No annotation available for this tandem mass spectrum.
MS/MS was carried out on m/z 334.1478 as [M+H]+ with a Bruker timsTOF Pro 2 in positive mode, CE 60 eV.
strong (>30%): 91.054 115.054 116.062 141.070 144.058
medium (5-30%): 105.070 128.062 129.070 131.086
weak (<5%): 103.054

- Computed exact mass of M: 333.1399
- List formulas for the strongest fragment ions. 144.058 C10H8O+; 141.070 C11H9+; 131.086 C10H11+; 129.070 C10H9+; 128.062 C10H8+; 116.062 C9H8+; 115.054 C9H7+; 91.054 C7H7+
- State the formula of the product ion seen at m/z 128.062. C10H8+
- Going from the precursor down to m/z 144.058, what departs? C8H16NO2S
- Assigned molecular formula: C18H23NO3S
- double_bond_equivalents: 8
- Contained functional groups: amide; benzene ring
- Structure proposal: C=CCN(C(=O)C1CC1c1cccc(C)c1)C1CCS(=O)(=O)C1
